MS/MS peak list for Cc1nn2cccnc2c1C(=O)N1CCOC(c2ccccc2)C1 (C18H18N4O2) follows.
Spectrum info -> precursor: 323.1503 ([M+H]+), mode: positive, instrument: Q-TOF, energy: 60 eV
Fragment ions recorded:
strong (>30%): 160.051 [C8H6N3O+] 132.056 [C7H6N3+] 105.045
medium (5-30%): 117.033 [C8H5O+] 106.044 91.030 79.030 78.035 [C5H4N+]
Ion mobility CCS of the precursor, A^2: 174.9
